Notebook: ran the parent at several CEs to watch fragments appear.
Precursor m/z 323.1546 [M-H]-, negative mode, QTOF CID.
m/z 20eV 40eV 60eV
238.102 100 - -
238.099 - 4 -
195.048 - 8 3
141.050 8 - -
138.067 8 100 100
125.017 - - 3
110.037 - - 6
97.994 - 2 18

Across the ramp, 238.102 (C11H16N3OS-) is the base peak at the low end and 138.067 (C6H8N3O-) at the high end.
Question: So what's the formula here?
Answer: C15H24N4O2S
Question: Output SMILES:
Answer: CC(C)NC(=O)N1CCCC1C(=O)Nc1ncc(C(C)C)s1
